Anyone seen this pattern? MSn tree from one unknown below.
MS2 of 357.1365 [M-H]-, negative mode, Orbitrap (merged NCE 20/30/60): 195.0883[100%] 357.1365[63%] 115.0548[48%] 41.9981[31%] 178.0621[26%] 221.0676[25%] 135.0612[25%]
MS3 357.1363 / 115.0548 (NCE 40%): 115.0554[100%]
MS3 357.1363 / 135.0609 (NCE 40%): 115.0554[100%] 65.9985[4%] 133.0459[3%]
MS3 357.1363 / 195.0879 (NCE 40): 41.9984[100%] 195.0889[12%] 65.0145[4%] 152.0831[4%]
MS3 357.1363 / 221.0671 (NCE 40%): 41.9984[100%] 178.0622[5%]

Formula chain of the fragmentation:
C18H18FN4O3-, minus C9H11FN4O3 gives C9H7-
C18H18FN4O3-, minus C9H10N4O3 gives C9H8F-
C18H18FN4O3-, minus C10H7FO gives C8H11N4O2-
C18H18FN4O3-, minus C9H9F gives C9H9N4O3-
Question: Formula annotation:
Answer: C18H19FN4O3
Question: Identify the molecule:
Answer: N-[(3S)-1-(2,6-dioxo-1,2,3,6-tetrahydropyrimidin-4-yl)pyrrolidin-3-yl]-4-(2-fluorophenyl)but-3-enamide
Question: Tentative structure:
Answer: c1c(N2CCC(NC(=O)CC=Cc3ccccc3F)C2)[nH]c(=O)[nH]c1=O
